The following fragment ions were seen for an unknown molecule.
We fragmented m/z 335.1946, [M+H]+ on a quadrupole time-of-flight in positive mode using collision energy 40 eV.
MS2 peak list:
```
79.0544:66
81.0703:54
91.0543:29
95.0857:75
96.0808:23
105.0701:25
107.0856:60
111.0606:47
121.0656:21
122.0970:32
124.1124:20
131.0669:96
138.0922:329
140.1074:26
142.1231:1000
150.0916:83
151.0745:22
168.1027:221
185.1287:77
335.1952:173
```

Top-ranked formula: C16H25F3N2O2. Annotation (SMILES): O=C(NC1CCCC(C(F)(F)F)C1)N1CCC2(CCOCC2)C1.
